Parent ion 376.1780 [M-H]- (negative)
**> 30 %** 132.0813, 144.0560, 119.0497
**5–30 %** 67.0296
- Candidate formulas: C21H23N5O2 (+0.3 ppm), C18H32FNO2S2 (-1.5 ppm), C16H24ClN9 (+2.5 ppm); 31 CHNOPSFCl formulas within 5 ppm
- Identify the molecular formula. C21H23N5O2
- Assign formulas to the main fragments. 144.0560 C8H6N3-; 132.0813 C9H10N-; 119.0497 C8H7O-; 67.0296 C3H3N2-
- Molecular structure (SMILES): CC1CN(C(=O)NCc2ccc(-n3ccnc3)nc2)CC(c2ccccc2)O1
- Instrument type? Orbitrap ID-X
- Collision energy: NCE 60
